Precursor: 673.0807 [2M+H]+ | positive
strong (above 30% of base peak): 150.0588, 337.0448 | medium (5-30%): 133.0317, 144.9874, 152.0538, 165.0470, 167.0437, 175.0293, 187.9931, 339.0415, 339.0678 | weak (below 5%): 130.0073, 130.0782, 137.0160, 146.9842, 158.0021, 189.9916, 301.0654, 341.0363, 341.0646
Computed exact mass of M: 336.0369. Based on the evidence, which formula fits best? C12H17ClN2O3S2. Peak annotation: 150.0588 C5H12NO2S+; 144.9874 C6H6ClS+; 133.0317 C5H9O2S+. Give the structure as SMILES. O=C(NCCc1ccc(Cl)s1)NC1CCCS(=O)(=O)C1. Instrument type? Bruker timsTOF Pro 2. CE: 20/40/60 eV combined. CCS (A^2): 240.6.
